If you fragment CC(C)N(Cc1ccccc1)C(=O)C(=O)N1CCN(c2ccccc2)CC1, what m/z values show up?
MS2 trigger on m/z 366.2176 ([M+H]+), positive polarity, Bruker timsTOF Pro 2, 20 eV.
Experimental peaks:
MZ	rel. int.
366.218	100
274.156	48
91.055	33
323.175	14
324.173	10
282.208	6
187.086	6
210.128	5
157.099	4
348.206	3
Collision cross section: 186.5
